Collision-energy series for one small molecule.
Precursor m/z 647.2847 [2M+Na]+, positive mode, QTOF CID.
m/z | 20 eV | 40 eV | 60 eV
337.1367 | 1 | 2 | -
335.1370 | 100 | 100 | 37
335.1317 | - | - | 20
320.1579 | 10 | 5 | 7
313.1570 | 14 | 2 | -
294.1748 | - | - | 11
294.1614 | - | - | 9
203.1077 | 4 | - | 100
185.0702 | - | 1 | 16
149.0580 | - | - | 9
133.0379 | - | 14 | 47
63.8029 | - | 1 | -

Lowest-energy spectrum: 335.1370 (C18H20N2NaO3+) on top. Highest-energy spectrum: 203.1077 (C13H15O2+) on top.
Suggest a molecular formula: C18H20N2O3
Best-matching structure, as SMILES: O=C(NC1(c2ccc3c(c2)OCCO3)CCCC1)c1ccc[nH]1
